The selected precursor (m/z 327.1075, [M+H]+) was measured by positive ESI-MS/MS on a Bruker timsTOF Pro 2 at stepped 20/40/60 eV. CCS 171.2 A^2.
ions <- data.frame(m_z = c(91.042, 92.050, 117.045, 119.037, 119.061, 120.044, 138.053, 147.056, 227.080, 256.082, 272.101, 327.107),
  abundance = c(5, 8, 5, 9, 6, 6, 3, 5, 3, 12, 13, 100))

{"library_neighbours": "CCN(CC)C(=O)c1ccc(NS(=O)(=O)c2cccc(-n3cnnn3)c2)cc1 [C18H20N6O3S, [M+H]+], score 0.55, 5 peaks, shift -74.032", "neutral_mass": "326.0991", "candidate_formulas": "C11H14F4N4O3 (+0.1 ppm), C10H19ClN4O6 (+2.8 ppm), C14H13F3N4O2 (+3.6 ppm), C9H11F5N8 (-7.5 ppm); 64 CHNOPSFCl formulas within 10 ppm", "formula": "C14H13F3N4O2", "smiles": "NC(=O)C1CN(C(=O)c2ccc3cncn3c2)CC1C(F)(F)F", "name": "(3S,4S)-1-{imidazo[1,5-a]pyridine-6-carbonyl}-4-(trifluoromethyl)pyrrolidine-3-carboxamide"}
